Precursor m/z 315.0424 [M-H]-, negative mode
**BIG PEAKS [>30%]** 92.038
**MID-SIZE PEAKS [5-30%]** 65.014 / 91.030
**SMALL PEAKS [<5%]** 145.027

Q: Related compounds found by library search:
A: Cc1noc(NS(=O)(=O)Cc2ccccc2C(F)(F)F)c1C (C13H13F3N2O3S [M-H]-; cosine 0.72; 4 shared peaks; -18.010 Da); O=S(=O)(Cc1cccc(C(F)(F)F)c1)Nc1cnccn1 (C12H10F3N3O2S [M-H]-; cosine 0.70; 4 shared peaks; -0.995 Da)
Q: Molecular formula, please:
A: C13H11F3N2O2S
Q: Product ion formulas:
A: 92.038 C5H4N2-; 91.030 C5H3N2-
Q: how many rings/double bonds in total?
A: 8
Q: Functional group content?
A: sulfonamide; benzene ring; pyridine; trifluoromethyl
Q: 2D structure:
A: O=S(=O)(Cc1ccccc1C(F)(F)F)Nc1ccncc1
Q: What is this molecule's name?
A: N-(pyridin-4-yl)-1-[2-(trifluoromethyl)phenyl]methanesulfonamide
Q: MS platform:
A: Bruker timsTOF Pro 2
Q: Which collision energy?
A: 60 eV
Q: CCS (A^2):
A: 160.9
